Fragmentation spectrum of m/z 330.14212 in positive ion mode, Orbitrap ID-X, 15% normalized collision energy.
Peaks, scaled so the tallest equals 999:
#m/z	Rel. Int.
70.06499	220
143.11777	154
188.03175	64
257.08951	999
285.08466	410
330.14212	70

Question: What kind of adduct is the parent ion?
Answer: [M+H]+
Question: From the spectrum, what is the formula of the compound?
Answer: C15H18F3N3O2
Question: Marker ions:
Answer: 70.06499 = pyrrolinium (proline/pyrrolidine immonium)
Question: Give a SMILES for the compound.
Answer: CN(C)C(=O)C1CCCN1C(=O)Cc1cccc(C(F)(F)F)n1
